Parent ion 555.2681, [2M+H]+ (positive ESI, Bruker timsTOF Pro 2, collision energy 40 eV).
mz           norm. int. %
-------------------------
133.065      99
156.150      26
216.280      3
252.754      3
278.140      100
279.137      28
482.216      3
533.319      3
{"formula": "C15H19NO4", "fragments": "278.140 C15H20NO4+; 133.065 C9H9O+", "groups": "carboxylic acid, amide, benzene ring, morpholine", "smiles": "Cc1ccc(C)c(C(=O)N2CCOC(CC(=O)O)C2)c1"}
